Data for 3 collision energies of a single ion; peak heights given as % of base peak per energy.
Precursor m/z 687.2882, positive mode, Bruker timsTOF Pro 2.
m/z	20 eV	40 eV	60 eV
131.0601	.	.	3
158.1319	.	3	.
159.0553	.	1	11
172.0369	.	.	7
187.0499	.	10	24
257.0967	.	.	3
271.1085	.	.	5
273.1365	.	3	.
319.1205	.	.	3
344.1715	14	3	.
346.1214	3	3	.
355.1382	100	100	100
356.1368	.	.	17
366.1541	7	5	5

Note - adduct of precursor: [2M+Na]+
Annotate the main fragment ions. 355.1382 C16H20N4NaO4+, 187.0499 C10H7N2O2+, 159.0553 C9H7N2O+
Candidate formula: C16H20N4O4
In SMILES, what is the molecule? Cc1noc(C2C(C)OCCN2C(=O)Cn2cccc(C)c2=O)n1
